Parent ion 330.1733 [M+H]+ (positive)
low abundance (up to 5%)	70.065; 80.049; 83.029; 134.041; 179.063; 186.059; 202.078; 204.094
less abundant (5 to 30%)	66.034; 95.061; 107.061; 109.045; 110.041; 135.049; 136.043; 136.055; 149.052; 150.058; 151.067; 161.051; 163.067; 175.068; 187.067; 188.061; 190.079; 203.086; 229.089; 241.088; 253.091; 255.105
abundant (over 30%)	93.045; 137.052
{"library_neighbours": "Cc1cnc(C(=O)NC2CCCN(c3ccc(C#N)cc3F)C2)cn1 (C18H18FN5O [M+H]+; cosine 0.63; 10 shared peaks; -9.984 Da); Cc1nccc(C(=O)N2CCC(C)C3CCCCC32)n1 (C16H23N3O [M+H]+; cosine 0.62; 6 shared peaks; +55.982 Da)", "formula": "C17H20FN5O", "smiles": "Cc1cnc(C(=O)Nc2cc(F)ccc2N2CCN(C)CC2)cn1", "instrument": "Bruker timsTOF Pro 2", "collision_energy": "60 eV", "ccs": "175.9"}
